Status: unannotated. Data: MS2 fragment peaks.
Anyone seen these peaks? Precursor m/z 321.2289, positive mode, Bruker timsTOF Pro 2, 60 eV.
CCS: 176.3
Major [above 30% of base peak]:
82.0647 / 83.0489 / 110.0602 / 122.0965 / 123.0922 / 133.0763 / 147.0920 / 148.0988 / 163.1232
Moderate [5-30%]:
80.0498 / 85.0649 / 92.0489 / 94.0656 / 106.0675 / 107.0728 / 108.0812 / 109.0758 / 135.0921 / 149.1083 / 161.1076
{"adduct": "[M+H]+", "formula": "C17H28N4O2", "smiles": "COC1(C(=O)N2CCCC2c2c(C)nn(C)c2C)CCNCC1", "name": "4-methoxy-4-[2-(1,3,5-trimethyl-1H-pyrazol-4-yl)pyrrolidine-1-carbonyl]piperidine"}
